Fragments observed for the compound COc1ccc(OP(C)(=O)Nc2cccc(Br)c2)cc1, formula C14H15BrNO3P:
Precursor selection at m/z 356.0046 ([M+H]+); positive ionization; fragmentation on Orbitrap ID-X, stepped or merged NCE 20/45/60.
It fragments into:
mz	RelativeIntensity
77.0385	80
79.0541	60
92.0256	150
95.0490	455
123.0440	798
125.0596	214
135.0232	253
138.0103	75
153.0338	130
170.0128	154
185.0363	119
249.9627	178
356.0042	999
